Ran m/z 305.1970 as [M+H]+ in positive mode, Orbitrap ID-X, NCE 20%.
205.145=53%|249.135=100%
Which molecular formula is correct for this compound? C16H24N4O2. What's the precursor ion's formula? C16H25N4O2+. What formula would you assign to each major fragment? 249.135 C12H17N4O2+; 205.145 C11H17N4+. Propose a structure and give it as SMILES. CN(C(=O)OC(C)(C)C)C1CN(c2cc3c(nn2)CCC3)C1.
